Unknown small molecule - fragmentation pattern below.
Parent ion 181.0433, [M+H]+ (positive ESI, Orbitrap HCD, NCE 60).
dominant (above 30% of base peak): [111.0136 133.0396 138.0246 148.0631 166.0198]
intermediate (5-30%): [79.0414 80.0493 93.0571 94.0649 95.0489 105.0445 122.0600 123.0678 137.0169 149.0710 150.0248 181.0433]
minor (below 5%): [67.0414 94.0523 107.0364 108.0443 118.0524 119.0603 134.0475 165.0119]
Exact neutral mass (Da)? 180.0357
Determine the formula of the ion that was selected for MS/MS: C8H9N2OS+
Which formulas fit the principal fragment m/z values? 166.0198 C7H6N2OS+, 138.0246 C6H6N2S+, 137.0169 C6H5N2S+
Which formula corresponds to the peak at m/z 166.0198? C7H6N2OS+
Losses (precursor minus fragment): CH3 (a methyl radical) to 166.0198
Which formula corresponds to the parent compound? C8H8N2OS
Calculate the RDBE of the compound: 6
Q: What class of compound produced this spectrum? Organoheterocyclic compounds / Benzimidazoles
Structural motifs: methoxy, benzene ring, imidazole
What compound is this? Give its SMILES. COc1ccc2[nH]c(=S)[nH]c2c1
